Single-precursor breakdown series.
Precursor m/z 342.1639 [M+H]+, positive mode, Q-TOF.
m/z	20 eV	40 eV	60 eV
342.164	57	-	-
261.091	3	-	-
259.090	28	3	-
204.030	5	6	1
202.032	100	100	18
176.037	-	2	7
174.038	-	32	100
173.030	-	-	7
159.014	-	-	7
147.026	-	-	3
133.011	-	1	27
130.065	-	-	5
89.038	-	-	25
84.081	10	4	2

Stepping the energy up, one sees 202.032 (C11H8NOS+) lose its lead to 174.038 (C10H8NS+).
{"fragments": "259.090 C14H15N2OS+; 202.032 C11H8NOS+; 174.038 C10H8NS+; 89.038 C7H5+; 84.081 C5H10N+", "formula": "C19H23N3OS", "smiles": "Cc1nc(-c2ccc(C(=O)N(C3CCNCC3)C3CC3)cc2)cs1"}
